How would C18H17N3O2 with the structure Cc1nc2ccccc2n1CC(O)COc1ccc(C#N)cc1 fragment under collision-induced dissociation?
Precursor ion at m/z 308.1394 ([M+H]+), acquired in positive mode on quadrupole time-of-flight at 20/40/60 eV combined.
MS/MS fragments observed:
S (> 30 %): 131.061 [C8H7N2+] 133.076 [C8H9N2+] 146.084 [C9H10N2+] 308.140 [C18H18N3O2+]
M (5–30 %): 132.068 [C8H8N2+] 145.077 [C9H9N2+] 173.108 [C11H13N2+]
Ion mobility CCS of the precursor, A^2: 179.5
